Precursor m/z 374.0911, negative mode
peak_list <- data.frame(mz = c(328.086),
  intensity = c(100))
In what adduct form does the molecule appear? [M+HCOO]-. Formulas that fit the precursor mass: C14H19NO6S (-1.2 ppm), C9H20ClN5O4S (+1.4 ppm), C15H20FNO2S2 (+2.9 ppm); 28 CHNOPSFCl formulas within 5 ppm. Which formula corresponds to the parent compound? C14H19NO6S. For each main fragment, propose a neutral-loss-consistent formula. 328.086 C14H18NO6S-. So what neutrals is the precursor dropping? CH2O2 (formic acid from the adduct) to 328.086. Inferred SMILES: COc1ccc(S(=O)(=O)N2CCC(C(=O)O)CC2)c(OC)c1. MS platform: Orbitrap ID-X. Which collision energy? merged NCE 15/20/60.
